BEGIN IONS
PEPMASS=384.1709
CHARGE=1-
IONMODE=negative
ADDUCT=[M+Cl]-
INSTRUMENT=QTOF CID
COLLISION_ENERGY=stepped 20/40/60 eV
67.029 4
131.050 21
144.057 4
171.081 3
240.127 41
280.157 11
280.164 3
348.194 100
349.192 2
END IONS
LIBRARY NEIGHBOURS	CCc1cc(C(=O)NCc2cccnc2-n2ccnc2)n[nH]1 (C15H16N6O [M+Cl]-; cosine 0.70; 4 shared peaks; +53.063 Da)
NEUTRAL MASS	349.2015
CANDIDATE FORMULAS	C19H23N7 (0.0 ppm), C18H27F4NO (-3.9 ppm), C13H27F4N3O3 (+7.6 ppm), C17H30F2NO2P (+9.4 ppm); 30 CHNOPSFCl formulas within 10 ppm
FORMULA	C19H23N7
FRAGMENTS	348.194 C19H22N7-, 280.157 C16H18N5-, 144.057 C8H6N3-, 131.050 C7H5N3-, 67.029 C3H3N2-
GROUPS	benzene ring; imidazole; pyrazole
SMILES	Cc1cc(CNc2nc3ccccc3n2CCCn2ccnc2)n(C)n1
NAME	N-[(1,3-dimethyl-1H-pyrazol-5-yl)methyl]-1-[3-(1H-imidazol-1-yl)propyl]-1H-1,3-benzodiazol-2-amine
